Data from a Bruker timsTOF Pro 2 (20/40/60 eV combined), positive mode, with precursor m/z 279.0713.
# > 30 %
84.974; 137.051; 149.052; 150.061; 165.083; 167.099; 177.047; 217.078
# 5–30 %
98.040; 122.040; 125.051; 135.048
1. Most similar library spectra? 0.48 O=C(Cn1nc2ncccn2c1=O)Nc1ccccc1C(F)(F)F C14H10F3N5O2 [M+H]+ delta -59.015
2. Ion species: [M+H]+
3. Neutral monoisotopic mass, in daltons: 278.0638
4. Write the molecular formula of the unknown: C12H11FN4OS
5. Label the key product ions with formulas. 177.047 C9H6FN2O+, 149.052 C8H6FN2+, 137.051 C7H6FN2+
6. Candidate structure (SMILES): O=C(Nc1ccc(F)cc1NC1CC1)c1csnn1
